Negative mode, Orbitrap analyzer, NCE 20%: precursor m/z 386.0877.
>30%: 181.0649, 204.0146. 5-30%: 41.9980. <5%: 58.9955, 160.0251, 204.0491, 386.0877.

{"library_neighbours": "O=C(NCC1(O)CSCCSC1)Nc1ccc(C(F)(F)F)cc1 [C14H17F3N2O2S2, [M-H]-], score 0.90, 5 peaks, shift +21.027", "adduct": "[M-H]-", "candidate_formulas": "C17H23Cl2N3OS (+2.8 ppm), C12H17N7O6S (-2.9 ppm), C20H21NO3S2 (-3.4 ppm); 77 CHNOPSFCl formulas within 5 ppm", "formula": "C20H21NO3S2", "precursor_ion": "C20H20NO3S2-", "diagnostic_ions": "41.9980 = cyanate", "smiles": "N(CC1(O)CSCCSC1)C(=O)C1c2ccccc2Oc2ccccc21"}
